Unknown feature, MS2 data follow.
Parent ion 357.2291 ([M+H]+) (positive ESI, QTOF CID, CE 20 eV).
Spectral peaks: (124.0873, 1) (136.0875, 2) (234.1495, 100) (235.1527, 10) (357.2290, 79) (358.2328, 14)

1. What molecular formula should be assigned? C20H28N4O2
2. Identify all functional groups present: tertiary amine; benzene ring; morpholine
3. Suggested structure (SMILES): Cn1c(CN2CC(COc3ccccc3)OC(C)(C)C2)nnc1C1CC1
